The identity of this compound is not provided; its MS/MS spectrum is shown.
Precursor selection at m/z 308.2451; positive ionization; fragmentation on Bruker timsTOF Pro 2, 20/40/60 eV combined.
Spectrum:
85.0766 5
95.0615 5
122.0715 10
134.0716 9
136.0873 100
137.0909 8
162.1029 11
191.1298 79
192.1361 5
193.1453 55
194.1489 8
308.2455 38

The [M+H]+ assignment implies a neutral mass of 308.2451 - 1.0073 = 307.2378 Da.
Only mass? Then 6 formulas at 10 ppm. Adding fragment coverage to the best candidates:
C13H30FN5O2 -1.7 ppm, 52%
C16H29N5O +2.0 ppm, 95%
C14H34N3O2P -3.4 ppm, 49%
Chosen: C16H29N5O. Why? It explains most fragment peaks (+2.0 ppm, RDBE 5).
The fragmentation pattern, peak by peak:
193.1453 C10H17N4+, loss of C6H13NO
191.1298 C10H15N4+, loss of C6H15NO
162.1029 C9H12N3+, loss of C7H18N2O
136.0873 C7H10N3+, loss of C9H20N2O
122.0715 C6H8N3+, loss of C10H22N2O
Here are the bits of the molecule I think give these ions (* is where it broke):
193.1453 *Cc1cnc(N2CCN(C)CC2)nc1
191.1298 *Cc1cnc(N2CCN(C)CC2)nc1
162.1029 *c1ncc(CNC(*)C(C)C)cn1
Note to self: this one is COCC(NCc1cnc(N2CCN(C)CC2)nc1)C(C)C, C16H29N5O.
